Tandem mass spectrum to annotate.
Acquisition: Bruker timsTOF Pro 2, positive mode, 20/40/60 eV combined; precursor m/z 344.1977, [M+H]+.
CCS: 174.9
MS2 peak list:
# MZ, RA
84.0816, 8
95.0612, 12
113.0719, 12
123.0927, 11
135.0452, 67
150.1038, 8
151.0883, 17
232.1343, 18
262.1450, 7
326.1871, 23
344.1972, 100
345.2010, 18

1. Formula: C19H25N3O3
2. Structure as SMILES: CC(CCc1ccc2c(c1)OCO2)NC1CCOC1c1nccn1C
